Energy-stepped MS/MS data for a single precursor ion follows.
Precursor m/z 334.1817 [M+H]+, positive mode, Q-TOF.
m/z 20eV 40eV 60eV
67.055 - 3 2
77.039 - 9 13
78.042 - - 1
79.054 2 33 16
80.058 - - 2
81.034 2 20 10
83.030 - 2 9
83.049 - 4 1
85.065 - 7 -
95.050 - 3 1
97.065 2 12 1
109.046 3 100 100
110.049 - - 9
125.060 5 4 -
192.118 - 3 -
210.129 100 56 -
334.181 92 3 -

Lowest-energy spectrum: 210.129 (C12H17FNO+) on top. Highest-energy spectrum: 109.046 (C7H6F+) on top.
1. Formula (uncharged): C19H24FNO3
2. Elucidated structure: O=C(C1CC2CCC1O2)N(Cc1cccc(F)c1)CC1CCCO1
3. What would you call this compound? N-[(3-fluorophenyl)methyl]-N-[(oxolan-2-yl)methyl]-7-oxabicyclo[2.2.1]heptane-2-carboxamide
